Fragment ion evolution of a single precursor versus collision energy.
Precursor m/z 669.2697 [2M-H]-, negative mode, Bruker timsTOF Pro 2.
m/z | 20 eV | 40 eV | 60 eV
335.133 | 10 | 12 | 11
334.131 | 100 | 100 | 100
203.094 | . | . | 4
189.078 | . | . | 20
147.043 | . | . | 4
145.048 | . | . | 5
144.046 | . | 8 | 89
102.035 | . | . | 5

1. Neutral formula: C18H17N5O2
2. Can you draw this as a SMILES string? N#Cc1ccc(C2CN(Cc3cc(=O)n4nccc4[nH]3)CCO2)cc1
3. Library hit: 4-[4-({7-oxo-4H,7H-pyrazolo[1,5-a]pyrimidin-5-yl}methyl)morpholin-2-yl]benzonitrile
